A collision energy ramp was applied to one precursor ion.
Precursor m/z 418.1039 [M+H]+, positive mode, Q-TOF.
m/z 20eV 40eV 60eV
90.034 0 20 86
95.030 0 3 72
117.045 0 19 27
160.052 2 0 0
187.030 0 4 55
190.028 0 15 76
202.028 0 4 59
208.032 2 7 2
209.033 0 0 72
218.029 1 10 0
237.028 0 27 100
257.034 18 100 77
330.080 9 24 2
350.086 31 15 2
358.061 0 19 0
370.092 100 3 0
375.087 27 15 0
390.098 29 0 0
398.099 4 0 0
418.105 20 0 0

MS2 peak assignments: 257.034 C11H5F4N2O+; 237.028 C11H4F3N2O+; 187.030 C10H4FN2O+; 90.034 C6H4N+. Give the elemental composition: C18H11F4N7O. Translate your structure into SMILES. O=C(Nc1cccc(-c2nnn[nH]2)c1)c1cnn(-c2ccc(F)cc2)c1C(F)(F)F.
